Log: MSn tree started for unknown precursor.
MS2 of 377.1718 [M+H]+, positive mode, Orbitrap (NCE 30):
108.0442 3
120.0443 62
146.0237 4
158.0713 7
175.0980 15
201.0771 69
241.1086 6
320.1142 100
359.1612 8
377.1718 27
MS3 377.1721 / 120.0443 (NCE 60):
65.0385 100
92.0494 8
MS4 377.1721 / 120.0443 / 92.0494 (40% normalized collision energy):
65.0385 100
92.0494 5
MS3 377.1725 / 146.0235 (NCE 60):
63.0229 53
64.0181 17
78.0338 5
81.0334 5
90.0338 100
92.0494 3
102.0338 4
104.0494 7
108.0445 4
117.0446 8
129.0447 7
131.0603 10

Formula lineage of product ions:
C20H21N6O2+, minus C13H15N5O gives C7H6NO+, minus CO gives C6H6N+
C20H21N6O2+, minus C12H17N5 gives C8H4NO2+
1. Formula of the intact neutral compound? C20H20N6O2
2. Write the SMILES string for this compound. n1cccc(CNC(=O)Nc2cccc(C(=O)NC3CC3)c2)c1-n1ccnc1
